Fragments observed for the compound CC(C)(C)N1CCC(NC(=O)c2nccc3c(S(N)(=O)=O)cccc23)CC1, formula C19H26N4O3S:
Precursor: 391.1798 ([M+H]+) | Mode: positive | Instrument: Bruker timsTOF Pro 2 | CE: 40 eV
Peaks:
82.066  3 "C5H8N+"; 84.082  66 "C5H10N+"; 207.023  56; 225.034  8; 234.034  2; 235.019  22; 252.045  56; 253.039  7; 264.044  24; 318.092  100 "C15H16N3O3S+"; 335.118  72 "C15H19N4O3S+"; 391.181  6 "C19H27N4O3S+".
